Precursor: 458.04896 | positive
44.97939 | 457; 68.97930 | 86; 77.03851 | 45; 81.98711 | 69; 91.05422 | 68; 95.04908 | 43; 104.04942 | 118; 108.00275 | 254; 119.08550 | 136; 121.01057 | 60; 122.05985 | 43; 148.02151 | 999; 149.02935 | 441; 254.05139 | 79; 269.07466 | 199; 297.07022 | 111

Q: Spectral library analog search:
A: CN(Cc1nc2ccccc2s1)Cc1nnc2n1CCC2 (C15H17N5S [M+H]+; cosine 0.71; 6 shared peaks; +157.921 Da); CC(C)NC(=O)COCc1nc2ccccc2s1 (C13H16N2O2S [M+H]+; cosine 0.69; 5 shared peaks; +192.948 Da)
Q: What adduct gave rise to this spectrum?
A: [M+H]+
Q: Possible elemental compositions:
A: C22H17Cl2N3O2S (-0.4 ppm), C19H11F4NO8 (-0.9 ppm), C10H22ClFN5O6PS2 (-1.1 ppm), C26H8FN5OS (-3.7 ppm); 188 CHNOPSFCl formulas within 5 ppm
Q: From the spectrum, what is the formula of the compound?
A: C22H17Cl2N3O2S
Q: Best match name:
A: diflapolin
Q: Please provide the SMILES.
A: Cc1cc(OCc2nc3ccccc3s2)ccc1NC(=O)Nc1ccc(Cl)c(Cl)c1
Q: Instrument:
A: Orbitrap ID-X, MSn scans merged into one pseudo-MS2
Q: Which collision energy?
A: stepped or merged NCE 20/30/40/60
